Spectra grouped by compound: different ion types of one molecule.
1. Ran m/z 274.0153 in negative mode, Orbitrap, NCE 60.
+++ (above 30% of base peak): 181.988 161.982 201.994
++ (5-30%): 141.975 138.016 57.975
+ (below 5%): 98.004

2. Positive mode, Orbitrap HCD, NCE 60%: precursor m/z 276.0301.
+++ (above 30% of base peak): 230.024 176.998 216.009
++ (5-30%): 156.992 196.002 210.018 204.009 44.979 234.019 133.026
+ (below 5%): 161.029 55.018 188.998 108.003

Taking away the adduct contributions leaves 275.0226 from 274.0153 as [M-H]-, 275.0228 from 276.0301 as [M+H]+.
Q: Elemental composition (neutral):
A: C11H8F3NO2S
Q: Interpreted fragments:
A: from the [M+H]+ precursor, 230.024 C10H7F3NS+; 216.009 C9H5F3NS+; 210.018 C10H6F2NS+; 204.009 C8H5F3NS+; 196.002 C9H4F2NS+
Q: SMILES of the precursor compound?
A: O=C(O)CCc1nc2cc(C(F)(F)F)ccc2s1
